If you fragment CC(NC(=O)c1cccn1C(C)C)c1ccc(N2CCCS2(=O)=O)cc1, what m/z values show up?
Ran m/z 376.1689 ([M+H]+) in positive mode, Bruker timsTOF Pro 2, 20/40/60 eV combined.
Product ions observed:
Low abundance, 0-5% | 94.029 [C5H4NO+] 104.050 [C7H6N+] 104.063 [C8H8+] 105.070 [C8H9+] 117.058 [C8H7N+] 158.097 [C11H12N+] 160.113 [C11H14N+]
Less abundant, 5-30% | 132.082 [C9H10N+] 136.077 [C8H10NO+]
Abundant, 30-100% | 224.075 [C11H14NO2S+]
